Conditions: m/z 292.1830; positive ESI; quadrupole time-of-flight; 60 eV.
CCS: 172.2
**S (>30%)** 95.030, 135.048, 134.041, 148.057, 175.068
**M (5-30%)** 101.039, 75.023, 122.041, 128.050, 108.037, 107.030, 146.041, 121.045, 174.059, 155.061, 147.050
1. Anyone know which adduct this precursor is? [M+H]+
2. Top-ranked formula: C16H22FN3O
3. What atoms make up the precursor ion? C16H23FN3O+
4. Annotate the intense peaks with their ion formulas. 175.068 C10H8FN2+, 174.059 C10H7FN2+, 146.041 C9H5FN+, 95.030 C6H4F+, 75.023 C6H3+
5. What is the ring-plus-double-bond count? 7
6. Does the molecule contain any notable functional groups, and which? alcohol, secondary amine, benzene ring, pyrazole, aryl fluoride
7. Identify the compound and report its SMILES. CCC(CC)(CO)NCc1ccn(-c2cccc(F)c2)n1
